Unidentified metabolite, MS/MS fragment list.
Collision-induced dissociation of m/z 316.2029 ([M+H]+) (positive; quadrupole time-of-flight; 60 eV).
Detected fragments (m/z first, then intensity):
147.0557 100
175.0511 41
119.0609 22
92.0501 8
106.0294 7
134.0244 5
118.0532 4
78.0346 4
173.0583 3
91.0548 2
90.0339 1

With [M+H]+ as the ion type, we get M = 316.2029 - 1.0073 = 315.1956.
19 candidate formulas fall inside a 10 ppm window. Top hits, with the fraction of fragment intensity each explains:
C11H25N9S +0.8 ppm, 42%
C18H25N3O2 +3.0 ppm, 99%
C11H22FN9O +7.9 ppm, 25%
C13H23F2N7 -8.5 ppm, 21%
C18H25N3O2 accounts for the largest share of fragment intensity and is selected (+3.0 ppm, RDBE 8).
Sub-formulas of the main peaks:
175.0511 C9H7N2O2+, loss of C9H19N
147.0557 C8H7N2O+, loss of C10H19NO
119.0609 C7H7N2+, loss of C11H19NO2
118.0532 C7H6N2+, loss of C11H20NO2
92.0501 C6H6N+, loss of C12H20N2O2
78.0346 C5H4N+, loss of C13H22N2O2
Fragment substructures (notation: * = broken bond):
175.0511 *C(=O)c1cn(C)nc1-c1ccoc1
147.0557 *c1cn(C)nc1-c1ccoc1
The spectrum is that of N-(4,4-dimethylcyclohexyl)-3-(furan-3-yl)-N,1-dimethyl-1H-pyrazole-4-carboxamide, C18H25N3O2, SMILES C1CC(C)(C)CCC1N(C)C(=O)c1cn(C)nc1-c1ccoc1.
